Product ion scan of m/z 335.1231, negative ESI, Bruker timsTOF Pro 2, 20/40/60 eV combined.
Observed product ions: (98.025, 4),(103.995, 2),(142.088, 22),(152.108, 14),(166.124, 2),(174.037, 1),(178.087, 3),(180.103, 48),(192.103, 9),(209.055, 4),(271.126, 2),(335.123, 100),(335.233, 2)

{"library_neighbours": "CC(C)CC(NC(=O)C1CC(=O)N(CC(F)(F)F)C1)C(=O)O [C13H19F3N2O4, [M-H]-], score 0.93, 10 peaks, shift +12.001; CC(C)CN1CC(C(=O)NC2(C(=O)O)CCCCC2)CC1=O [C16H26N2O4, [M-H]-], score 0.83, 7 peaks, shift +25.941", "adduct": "[M-H]-", "neutral_mass": "336.1297", "formula": "C14H19F3N2O4", "fragments": "209.055 C7H8F3N2O2-, 192.103 C11H14NO2-, 180.103 C10H14NO2-, 152.108 C9H14NO-, 142.088 C7H12NO2-, 98.025 C4H4NO2-", "groups": "carboxylic acid, amide, lactam, trifluoromethyl", "smiles": "O=C(NC1(C(=O)O)CCCCC1)C1CC(=O)N(CC(F)(F)F)C1"}
